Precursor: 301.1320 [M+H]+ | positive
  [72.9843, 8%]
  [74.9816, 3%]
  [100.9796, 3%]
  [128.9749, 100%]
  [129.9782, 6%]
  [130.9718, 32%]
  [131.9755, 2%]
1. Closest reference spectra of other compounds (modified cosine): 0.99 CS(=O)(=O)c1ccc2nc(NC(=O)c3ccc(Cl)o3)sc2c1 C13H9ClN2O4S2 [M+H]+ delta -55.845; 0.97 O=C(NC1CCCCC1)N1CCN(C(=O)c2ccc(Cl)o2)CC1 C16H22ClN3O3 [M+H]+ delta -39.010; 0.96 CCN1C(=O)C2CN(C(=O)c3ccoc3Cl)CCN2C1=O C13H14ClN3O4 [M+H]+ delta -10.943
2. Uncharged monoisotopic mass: 300.1241
3. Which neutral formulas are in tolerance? C15H16F4N2 (-0.8 ppm), C14H21ClN2O3 (+2.2 ppm), C12H23ClF2N2S (+2.9 ppm), C12H20N4O3S (-3.0 ppm), C10H25N2O4PS (-8.5 ppm); 37 CHNOPSFCl formulas within 10 ppm
4. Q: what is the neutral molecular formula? C14H21ClN2O3
5. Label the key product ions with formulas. 128.9749 C5H2ClO2+; 72.9843 C3H2Cl+
6. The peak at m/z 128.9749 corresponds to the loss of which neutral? C9H20N2O
7. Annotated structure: CC1CN(CCCNC(=O)c2ccc(Cl)o2)CC(C)O1
8. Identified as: 5-chloro-N-[3-(2,6-dimethylmorpholin-4-yl)propyl]furan-2-carboxamide
9. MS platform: Bruker timsTOF Pro 2
10. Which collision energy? 60 eV
11. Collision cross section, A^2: 169.6
